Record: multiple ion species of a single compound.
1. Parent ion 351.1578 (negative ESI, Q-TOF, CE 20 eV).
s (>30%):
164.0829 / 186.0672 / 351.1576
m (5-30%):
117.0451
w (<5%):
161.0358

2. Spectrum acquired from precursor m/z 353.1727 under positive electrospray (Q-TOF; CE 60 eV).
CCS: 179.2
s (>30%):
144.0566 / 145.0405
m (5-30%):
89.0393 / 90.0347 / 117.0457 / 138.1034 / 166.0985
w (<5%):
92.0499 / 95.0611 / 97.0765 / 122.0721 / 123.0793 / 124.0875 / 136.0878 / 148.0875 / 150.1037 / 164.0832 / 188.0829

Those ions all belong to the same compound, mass 352.1651 from 351.1578 as [M-H]-, 352.1654 from 353.1727 as [M+H]+.
Q: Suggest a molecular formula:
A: C18H20N6O2
Q: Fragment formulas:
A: from the [M-H]- precursor, 186.0672 C10H8N3O-, 164.0829 C8H10N3O-, 117.0451 C7H5N2-
Q: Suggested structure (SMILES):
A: CN(C)c1nccc(C2CN(C(=O)c3n[nH]c4ccccc34)CCO2)n1
